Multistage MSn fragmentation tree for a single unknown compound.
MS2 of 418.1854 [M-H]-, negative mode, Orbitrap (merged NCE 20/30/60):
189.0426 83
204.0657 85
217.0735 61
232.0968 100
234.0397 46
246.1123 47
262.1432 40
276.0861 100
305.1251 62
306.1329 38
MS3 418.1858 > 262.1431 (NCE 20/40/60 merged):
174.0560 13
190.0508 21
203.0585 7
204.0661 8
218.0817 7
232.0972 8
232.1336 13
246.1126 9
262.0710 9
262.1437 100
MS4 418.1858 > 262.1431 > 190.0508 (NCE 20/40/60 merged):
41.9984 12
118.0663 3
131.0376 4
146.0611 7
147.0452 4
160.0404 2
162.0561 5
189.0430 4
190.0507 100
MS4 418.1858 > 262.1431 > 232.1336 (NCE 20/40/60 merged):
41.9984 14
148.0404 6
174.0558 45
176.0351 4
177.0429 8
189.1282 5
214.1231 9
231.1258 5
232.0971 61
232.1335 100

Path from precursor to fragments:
C22H28NO7- -(C7H8O4)-> C15H20NO3- -(C5H12)-> C10H8NO3-
C22H28NO7- -(C7H8O4)-> C15H20NO3- -(CH2O)-> C14H18NO2-
FORMULA	C22H29NO7
CLASS	Organic acids and derivatives > Carboxylic acids and derivatives > Amino acids, peptides, and analogues
SMILES	CCC(C)C(C(=O)O)N1Cc2c(OCC=C(C)C)c(C)c(OC)c(C(=O)O)c2C1=O
